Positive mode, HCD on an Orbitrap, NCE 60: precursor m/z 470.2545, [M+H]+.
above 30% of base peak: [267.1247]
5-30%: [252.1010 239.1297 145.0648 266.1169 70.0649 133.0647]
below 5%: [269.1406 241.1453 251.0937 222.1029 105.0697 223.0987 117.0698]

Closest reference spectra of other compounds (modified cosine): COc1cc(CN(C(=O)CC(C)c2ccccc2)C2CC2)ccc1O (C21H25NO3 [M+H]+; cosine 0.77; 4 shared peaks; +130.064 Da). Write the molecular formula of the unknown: C28H31N5O2. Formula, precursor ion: C28H32N5O2+. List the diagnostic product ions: 70.0649 = pyrrolinium (proline/pyrrolidine immonium). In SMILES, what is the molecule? CC1(C)C(=O)N(C2CCc3c(O)cccc32)c2nc(Nc3cccc(CN4CCCC4)c3)ncc21.
